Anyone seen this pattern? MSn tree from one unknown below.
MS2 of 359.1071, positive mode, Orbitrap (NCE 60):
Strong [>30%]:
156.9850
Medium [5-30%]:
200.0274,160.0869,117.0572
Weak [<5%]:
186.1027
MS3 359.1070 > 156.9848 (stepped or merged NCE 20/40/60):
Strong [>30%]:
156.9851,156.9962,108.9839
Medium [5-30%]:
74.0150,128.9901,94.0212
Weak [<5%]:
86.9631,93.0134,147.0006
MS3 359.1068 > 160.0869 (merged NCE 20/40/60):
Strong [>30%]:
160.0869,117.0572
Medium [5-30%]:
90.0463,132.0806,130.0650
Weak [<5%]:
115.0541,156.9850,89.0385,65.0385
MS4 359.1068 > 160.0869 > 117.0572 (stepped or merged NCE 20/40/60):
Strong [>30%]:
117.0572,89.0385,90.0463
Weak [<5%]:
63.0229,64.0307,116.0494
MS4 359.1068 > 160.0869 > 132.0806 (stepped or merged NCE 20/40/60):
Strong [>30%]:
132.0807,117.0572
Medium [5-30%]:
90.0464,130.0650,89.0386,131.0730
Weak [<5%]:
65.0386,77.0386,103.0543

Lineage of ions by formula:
C18H17ClFN4O+ -(C11H14N4)-> C7H3ClFO+
C18H17ClFN4O+ -(C9H7ClFNO)-> C9H10N3+ -(CH3N2)-> C8H7N+
C18H17ClFN4O+ -(C9H7ClFNO)-> C9H10N3+ -(N2)-> C9H10N+
1. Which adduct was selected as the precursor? [M+H]+
2. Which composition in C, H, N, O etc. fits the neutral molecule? C18H16ClFN4O
3. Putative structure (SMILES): Cc1cc(-c2cccnc2)nn1CCNC(=O)c1c(F)cccc1Cl
